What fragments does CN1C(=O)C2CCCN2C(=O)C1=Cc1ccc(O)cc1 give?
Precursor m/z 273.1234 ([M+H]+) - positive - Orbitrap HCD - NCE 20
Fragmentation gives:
Abundant (> 30 %): m/z 245.129,273.124
Less abundant (5–30 %): m/z 107.049,139.086,148.076,195.046,204.051
